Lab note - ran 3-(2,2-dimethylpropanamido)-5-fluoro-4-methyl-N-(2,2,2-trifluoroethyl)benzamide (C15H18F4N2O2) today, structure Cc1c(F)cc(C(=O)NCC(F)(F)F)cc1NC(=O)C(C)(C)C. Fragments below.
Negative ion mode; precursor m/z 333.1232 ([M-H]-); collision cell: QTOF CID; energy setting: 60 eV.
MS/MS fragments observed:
High (above 30% of base peak): 124.057 [C7H7FN-]; 132.038; 188.039
Mid (5-30%): 76.000 [C2F2N-]; 103.995 [C3F2NO-]; 104.051 [C7H6N-]; 133.046; 152.052 [C8H7FNO-]; 187.032; 192.083 [C11H11FNO-]; 198.091; 203.074; 208.045 [C10H6F2N2O-]; 208.116; 213.082 [C13H10FN2-]; 218.097 [C13H13FNO-]
CCS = 173.4
